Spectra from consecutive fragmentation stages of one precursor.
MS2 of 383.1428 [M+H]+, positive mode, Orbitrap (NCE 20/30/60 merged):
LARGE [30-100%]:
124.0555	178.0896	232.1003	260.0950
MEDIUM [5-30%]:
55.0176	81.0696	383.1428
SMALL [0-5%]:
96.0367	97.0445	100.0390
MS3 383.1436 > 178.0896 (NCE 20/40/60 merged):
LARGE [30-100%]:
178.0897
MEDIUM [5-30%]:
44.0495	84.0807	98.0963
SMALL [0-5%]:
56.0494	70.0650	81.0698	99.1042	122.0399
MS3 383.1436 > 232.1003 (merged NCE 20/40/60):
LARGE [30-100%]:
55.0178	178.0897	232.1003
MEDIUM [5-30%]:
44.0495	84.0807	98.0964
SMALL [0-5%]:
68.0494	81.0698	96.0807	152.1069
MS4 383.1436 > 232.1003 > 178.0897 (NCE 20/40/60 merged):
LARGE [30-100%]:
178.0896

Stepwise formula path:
C18H24FN2O4S+ -(C11H8FNO2)-> C7H16NO2S+
C18H24FN2O4S+ -(C8H6FNO)-> C10H18NO3S+ -(C3H2O)-> C7H16NO2S+
Candidate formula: C18H23FN2O4S. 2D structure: CS(=O)(=O)CC1CCCN(C(=O)C2CC(=O)N(c3cccc(F)c3)C2)C1.
